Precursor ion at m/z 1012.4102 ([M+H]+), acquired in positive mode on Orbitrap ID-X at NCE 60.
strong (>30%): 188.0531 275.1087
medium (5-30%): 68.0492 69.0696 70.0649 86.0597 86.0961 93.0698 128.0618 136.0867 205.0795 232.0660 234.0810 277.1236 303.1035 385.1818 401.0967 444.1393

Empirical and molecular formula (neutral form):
C50H62ClN11O6S2
Canonical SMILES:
N(C(=O)c1cnc(Nc2cc(N3CCN(C(=O)CCCCCCC(=O)NC(C(=O)N4CC(O)CC4C(=O)NCc4ccc(-c5scnc5C)cc4)C(C)(C)C)CC3)nc(C)n2)s1)c1c(C)cccc1Cl
